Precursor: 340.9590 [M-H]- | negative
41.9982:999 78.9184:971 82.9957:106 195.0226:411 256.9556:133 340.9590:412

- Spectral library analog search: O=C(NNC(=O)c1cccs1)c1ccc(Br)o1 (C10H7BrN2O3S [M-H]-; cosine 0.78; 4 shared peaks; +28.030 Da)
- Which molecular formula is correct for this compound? C12H11BrN2O3S
- What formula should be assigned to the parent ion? C12H10BrN2O3S-
- Main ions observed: 195.0226 C8H7N2O2S-, 78.9184 Br-, 41.9982 CNO-
- Any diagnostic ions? 78.9184 = bromide, 41.9982 = cyanate
- Common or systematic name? 5-bromo-N-{2-[(2-thienylcarbonyl)amino]ethyl}-2-furamide
- Translate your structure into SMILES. O=C(NCCNC(=O)c1cccs1)c1ccc(Br)o1
- Which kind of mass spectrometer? Orbitrap ID-X, MSn scans merged into one pseudo-MS2
- Energy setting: merged NCE 20/30/40/60
